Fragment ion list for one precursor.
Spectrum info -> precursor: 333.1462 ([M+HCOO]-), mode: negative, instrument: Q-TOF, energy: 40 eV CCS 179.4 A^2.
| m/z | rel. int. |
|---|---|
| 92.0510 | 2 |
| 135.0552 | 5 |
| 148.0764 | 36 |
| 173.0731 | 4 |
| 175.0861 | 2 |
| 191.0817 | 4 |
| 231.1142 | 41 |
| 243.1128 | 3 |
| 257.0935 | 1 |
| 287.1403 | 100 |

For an [M+HCOO]- ion, the uncharged species has mass 333.1462 - 44.9982 = 288.1480 Da.
formula_candidates=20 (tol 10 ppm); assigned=C16H20N2O3; error=+2.1 ppm; rdbe=8
Assign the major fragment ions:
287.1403 C16H19N2O3-, loss of formic acid from the adduct (CH2O2)
231.1142 C13H15N2O2-, loss of C4H6O3
191.0817 C10H11N2O2-, loss of C7H10O3
173.0731 C10H9N2O-, loss of C7H12O4
148.0764 C9H10NO-, loss of C8H11NO4
135.0552 C7H7N2O-, loss of C10H14O4
Fragment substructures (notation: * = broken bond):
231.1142 *Nc1cccc(C(=O)NC2CC3CCC2O3)c1
191.0817 *NC(=O)c1cccc(NC(=O)CC)c1
148.0764 *c1cccc(NC(=O)CC)c1
135.0552 *NC(=O)c1cccc(N*)c1
Answer: C16H20N2O3, C12CCC(CC1NC(=O)c1cccc(NC(=O)CC)c1)O2
